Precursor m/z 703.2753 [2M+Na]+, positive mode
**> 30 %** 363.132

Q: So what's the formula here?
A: C19H20N2O4
Q: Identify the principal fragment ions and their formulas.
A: 363.132 C19H20N2NaO4+
Q: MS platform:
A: Bruker timsTOF Pro 2
Q: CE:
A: 20/40/60 eV combined
Q: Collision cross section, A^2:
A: 264.9
